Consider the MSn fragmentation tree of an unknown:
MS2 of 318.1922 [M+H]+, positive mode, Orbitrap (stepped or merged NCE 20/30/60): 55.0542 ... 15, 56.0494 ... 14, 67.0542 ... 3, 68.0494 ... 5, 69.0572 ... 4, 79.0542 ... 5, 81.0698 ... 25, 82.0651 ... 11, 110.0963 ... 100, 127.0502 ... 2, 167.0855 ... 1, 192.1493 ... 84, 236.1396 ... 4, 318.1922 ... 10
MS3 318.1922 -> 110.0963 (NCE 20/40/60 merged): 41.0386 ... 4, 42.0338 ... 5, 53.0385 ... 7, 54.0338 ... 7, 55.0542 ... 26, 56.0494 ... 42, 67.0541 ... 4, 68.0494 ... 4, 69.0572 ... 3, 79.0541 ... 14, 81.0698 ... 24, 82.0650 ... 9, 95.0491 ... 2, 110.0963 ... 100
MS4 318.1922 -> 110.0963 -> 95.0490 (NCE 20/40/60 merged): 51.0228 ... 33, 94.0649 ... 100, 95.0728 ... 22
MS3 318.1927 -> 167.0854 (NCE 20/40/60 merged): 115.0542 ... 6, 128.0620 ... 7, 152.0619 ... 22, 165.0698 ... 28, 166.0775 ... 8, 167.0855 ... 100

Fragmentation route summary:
C16H24N5O2+ -(C9H12N4O2)-> C7H12N+
Provide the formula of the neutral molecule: C16H23N5O2. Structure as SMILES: COc1cnc(OC2CCN(CCn3cc(C)cn3)CC2)nc1. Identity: 5-methoxy-2-({1-[2-(4-methyl-1H-pyrazol-1-yl)ethyl]piperidin-4-yl}oxy)pyrimidine.
